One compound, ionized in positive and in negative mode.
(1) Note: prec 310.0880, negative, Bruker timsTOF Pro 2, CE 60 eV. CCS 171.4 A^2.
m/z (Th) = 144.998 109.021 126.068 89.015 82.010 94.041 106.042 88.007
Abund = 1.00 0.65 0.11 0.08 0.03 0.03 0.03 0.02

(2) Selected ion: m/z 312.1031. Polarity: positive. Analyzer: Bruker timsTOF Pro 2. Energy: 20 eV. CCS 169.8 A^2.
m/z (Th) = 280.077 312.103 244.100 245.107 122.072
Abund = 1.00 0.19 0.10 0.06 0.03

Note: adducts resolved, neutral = 311.0953 from 310.0880 as [M-H]-, 311.0958 from 312.1031 as [M+H]+.
{"formula": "C13H15ClFN5O", "fragments": "from the [M+H]+ precursor, 280.077 C12H12ClFN5+, 245.107 C12H12FN5+, 244.100 C12H11FN5+", "smiles": "COCc1nc2n(n1)CC(Nc1c(F)cncc1Cl)CC2"}
